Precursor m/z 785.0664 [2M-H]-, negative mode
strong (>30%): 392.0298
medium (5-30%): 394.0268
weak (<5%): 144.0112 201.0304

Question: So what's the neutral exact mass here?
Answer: 393.0362
Question: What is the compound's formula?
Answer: C14H14ClF2N3O4S
Question: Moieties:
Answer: amide; aniline nitrogen; sulfonamide; benzene ring; aryl chloride
Question: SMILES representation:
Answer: CNC(=O)c1cc(S(=O)(=O)Nc2ccc(OC(F)F)c(Cl)c2)cn1C
Question: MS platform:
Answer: Bruker timsTOF Pro 2
Question: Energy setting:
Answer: stepped 20/40/60 eV
Question: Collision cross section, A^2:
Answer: 248.3
